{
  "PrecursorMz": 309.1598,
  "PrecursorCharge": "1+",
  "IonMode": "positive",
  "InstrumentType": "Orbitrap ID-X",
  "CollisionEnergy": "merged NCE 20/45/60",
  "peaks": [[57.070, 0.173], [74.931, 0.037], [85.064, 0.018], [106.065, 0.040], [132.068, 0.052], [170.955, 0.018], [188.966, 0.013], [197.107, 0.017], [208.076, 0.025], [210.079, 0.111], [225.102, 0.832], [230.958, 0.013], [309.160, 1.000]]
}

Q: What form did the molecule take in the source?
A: [M+H]+
Q: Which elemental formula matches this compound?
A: C19H20N2O2
Q: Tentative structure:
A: c12ccccc1oc(-c1cccc(NC(=O)CC(C)C)c1C)n2
